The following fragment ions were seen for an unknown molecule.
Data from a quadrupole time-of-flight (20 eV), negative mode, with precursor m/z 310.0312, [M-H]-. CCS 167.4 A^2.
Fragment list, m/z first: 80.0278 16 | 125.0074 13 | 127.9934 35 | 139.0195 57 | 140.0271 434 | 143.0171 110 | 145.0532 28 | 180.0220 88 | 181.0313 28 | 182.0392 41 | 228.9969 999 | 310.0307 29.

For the [M-H]- case the neutral comes to 310.0312 + 1.0073 = 311.0385 Da.
73 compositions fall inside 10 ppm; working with C14H14ClNO3S (+0.6 ppm; RDBE 8).
MS2 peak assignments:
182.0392 C9H9ClNO-, loss of C5H4O2S
180.0220 C9H7ClNO-, loss of C5H6O2S
143.0171 C6H7O2S-, loss of C8H6ClNO
140.0271 C7H7ClN-, loss of C7H6O3S
The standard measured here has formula C14H14ClNO3S and structure Cc1cc(Cl)ccc1NC(=O)CS(=O)c1ccoc1C.
